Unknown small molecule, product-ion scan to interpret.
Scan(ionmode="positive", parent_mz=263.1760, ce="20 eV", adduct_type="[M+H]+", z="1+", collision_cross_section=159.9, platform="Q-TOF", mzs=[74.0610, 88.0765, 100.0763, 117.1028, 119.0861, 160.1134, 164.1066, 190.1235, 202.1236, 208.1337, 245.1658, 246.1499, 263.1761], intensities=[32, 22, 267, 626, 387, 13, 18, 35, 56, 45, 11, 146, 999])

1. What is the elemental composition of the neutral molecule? C15H22N2O2
2. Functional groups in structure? amide, primary amine, benzene ring, morpholine
3. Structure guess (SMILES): Cc1ccc(C)c(CC(=O)N2CCOC(CN)C2)c1
4. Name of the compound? 1-[2-(aminomethyl)morpholin-4-yl]-2-(2,5-dimethylphenyl)ethan-1-one
